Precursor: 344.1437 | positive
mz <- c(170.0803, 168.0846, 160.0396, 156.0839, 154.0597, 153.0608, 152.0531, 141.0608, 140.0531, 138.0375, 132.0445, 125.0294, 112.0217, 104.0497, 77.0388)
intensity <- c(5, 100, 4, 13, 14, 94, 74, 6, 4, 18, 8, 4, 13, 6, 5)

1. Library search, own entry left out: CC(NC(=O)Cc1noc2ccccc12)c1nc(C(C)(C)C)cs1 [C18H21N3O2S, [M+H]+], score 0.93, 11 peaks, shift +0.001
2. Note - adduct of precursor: [M+H]+
3. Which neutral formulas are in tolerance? C17H26ClNO2S (-2.5 ppm), C18H21N3O2S (+2.8 ppm), C10H17N9O5 (+3.4 ppm), C9H20F2N7O3P (+9.0 ppm); 61 CHNOPSFCl formulas within 10 ppm
4. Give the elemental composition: C18H21N3O2S
5. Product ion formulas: 168.0846 C9H14NS+, 153.0608 C8H11NS+, 152.0531 C8H10NS+
6. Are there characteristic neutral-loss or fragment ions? 77.0388 = phenyl
7. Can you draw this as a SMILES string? CC(C)(C)c1csc(CCNC(=O)Cc2noc3ccccc23)n1
8. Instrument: Bruker timsTOF Pro 2
9. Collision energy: 60 eV
10. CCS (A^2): 184.1
